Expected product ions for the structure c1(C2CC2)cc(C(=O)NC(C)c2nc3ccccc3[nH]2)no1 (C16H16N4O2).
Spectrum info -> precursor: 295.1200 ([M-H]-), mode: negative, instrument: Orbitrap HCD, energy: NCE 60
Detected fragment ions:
<Mz>40.0188 41.0028 55.0184 65.9980 67.0058 67.0184 108.0449 143.0608</Mz>
<intensity>6 5 5 55 2 12 100 7</intensity>
